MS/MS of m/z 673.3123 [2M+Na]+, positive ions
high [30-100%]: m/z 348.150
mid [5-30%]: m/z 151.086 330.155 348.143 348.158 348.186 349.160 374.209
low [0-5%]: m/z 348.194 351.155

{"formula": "C16H21F2N3O2", "fragments": "151.086 C8H11N2O+", "smiles": "c1c(C(C)CNC(=O)N2CCCC2C(=O)NC)ccc(F)c1F", "instrument": "Bruker timsTOF Pro 2", "collision_energy": "60 eV", "ccs": "246.9"}
